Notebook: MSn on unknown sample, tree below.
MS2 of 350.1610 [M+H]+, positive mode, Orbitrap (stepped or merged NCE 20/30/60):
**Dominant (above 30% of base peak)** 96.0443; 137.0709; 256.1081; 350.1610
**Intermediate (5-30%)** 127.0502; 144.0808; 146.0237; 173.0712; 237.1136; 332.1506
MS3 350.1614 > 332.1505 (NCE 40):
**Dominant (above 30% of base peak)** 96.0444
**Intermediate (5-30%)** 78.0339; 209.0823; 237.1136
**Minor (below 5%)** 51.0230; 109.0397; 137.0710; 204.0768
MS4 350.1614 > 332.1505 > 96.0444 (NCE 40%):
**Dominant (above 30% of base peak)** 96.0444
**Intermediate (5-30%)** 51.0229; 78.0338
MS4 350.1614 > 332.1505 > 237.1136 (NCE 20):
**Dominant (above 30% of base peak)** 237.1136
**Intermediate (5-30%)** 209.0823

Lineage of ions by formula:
C19H20N5O2+ -(H2O)-> C19H18N5O+ -(C5H5NO)-> C14H13N4+
Q: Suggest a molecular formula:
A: C19H19N5O2
Q: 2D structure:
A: CCn1nc(C)cc1C(=O)Nc1cccc(C(=O)Nc2ccccn2)c1
